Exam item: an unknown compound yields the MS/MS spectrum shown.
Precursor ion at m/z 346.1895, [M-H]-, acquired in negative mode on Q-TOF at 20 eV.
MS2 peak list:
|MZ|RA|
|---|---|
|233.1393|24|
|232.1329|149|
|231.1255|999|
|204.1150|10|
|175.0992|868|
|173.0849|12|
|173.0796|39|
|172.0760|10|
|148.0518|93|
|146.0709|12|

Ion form [M-H]-; neutral M computed as 346.1895 + 1.0073 = 347.1968.
Elemental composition C17H25N5O3 (+3.0 ppm, RDBE 8), picked from 23 formulas within 10 ppm.
The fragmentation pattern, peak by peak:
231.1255 C12H15N4O-, loss of C5H9NO2
175.0992 C9H11N4-, loss of C8H13NO3
148.0518 C7H6N3O-, loss of C10H18N2O2
Compound: C=CC(C)ONC(=O)N1CCc2nnc(N3CCCOCC3)cc2C1; Formula: C17H25N5O3
